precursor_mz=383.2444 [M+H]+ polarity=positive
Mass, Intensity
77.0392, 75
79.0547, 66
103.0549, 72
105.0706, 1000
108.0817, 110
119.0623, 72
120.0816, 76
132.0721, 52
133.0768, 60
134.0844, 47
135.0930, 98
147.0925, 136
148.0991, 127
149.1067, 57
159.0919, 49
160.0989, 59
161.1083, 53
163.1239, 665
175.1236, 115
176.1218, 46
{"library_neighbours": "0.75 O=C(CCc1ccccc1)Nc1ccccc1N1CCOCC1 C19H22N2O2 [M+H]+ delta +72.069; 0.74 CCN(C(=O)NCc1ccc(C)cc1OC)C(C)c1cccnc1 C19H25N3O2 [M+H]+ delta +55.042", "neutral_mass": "382.2369", "formula": "C22H30N4O2", "fragments": "175.1236 C11H15N2+; 163.1239 C10H15N2+; 148.0991 C9H12N2+; 147.0925 C9H11N2+; 135.0930 C8H11N2+; 120.0816 C8H10N+; 108.0817 C7H10N+; 105.0706 C8H9+", "smiles": "CCn1cnc2c1CCN(CC(=O)NCc1cccc(C)c1)C21CCOCC1", "instrument": "Bruker timsTOF Pro 2", "collision_energy": "60 eV", "ccs": "190.3"}
